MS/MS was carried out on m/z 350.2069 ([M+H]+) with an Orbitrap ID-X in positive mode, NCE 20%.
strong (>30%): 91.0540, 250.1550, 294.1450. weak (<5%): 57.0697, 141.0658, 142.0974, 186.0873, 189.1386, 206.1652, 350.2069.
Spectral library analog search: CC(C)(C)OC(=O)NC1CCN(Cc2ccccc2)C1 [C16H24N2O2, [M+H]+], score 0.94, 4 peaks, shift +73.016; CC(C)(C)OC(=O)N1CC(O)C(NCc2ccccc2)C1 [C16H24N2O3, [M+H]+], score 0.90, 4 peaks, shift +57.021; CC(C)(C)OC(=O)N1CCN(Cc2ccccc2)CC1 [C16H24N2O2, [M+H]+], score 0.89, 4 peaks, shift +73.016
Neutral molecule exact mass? 349.2002
Possible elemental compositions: C12H28N7O3P (+1.4 ppm), C18H27N3O4 (-1.5 ppm), C9H26F3N9S (+3.5 ppm), C11H24F5N7 (-4.9 ppm); 14 CHNOPSFCl formulas within 5 ppm
Neutral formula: C18H27N3O4
Q: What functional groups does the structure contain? primary amine; carbamate; benzene ring; piperidine
Structure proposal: CC(C)(C)OC(=O)N1CCC(NC(=O)OCc2ccccc2)C(N)C1
